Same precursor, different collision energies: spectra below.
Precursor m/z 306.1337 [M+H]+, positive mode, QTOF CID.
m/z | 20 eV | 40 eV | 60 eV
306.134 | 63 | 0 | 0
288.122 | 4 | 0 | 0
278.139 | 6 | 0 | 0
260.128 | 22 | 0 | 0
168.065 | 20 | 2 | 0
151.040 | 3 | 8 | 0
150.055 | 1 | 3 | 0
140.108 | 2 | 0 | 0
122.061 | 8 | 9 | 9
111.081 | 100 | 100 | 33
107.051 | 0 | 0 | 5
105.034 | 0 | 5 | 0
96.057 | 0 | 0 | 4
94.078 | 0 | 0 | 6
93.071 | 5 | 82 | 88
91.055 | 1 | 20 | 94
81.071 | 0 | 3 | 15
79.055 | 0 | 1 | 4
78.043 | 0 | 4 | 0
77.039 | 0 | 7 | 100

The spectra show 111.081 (C7H11O+) as the strongest signal at low energy, with 77.039 (C6H5+) taking its place at high energy.
1. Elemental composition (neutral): C16H19NO5
2. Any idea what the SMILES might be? O=C(O)C1c2ccoc2CCN1C(=O)C1OCC2CCCC21
